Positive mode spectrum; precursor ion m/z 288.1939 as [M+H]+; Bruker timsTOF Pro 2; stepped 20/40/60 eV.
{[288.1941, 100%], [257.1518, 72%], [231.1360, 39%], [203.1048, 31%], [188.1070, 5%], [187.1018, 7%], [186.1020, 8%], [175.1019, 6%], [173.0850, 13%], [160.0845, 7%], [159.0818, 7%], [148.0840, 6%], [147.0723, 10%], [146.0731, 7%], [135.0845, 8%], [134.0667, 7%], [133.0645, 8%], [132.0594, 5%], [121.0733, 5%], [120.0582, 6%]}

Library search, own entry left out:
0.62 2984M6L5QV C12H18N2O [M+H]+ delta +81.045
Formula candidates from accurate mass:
C16H24F3N (+1.9 ppm), C13H25F4NO (-2.1 ppm), C14H21N7 (+2.7 ppm), C18H25NO2 (-6.6 ppm); 9 CHNOPSFCl formulas within 10 ppm
Write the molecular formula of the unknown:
C14H21N7
Neutral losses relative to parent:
CH5N (methylamine) to 257.1518
Total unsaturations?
8
Identify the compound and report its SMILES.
CN1CCN(c2ncnc3c2nnn3C2CC2)CC1(C)C
